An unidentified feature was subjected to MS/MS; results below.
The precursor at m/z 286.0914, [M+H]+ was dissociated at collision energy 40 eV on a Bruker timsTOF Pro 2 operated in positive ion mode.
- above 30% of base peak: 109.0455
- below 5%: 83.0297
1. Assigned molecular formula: C13H16FNO3S
2. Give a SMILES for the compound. CC(=O)N(Cc1ccccc1F)C1CCS(=O)(=O)C1
3. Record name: N-(1,1-dioxo-1lambda6-thiolan-3-yl)-N-[(2-fluorophenyl)methyl]acetamide
